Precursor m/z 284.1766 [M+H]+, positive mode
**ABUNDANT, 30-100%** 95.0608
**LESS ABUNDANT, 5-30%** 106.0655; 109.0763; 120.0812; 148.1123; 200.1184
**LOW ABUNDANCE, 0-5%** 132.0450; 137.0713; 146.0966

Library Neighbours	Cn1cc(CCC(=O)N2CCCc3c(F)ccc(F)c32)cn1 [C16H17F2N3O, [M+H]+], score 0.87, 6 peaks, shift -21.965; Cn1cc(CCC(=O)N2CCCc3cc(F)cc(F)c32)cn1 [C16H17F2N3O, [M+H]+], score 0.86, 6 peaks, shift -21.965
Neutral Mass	283.1685
Formula	C17H21N3O
Smiles	CC1CCc2ccccc2N1C(=O)CCc1cnn(C)c1
Instrument	Bruker timsTOF Pro 2
Collision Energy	40 eV
Ccs	176.0
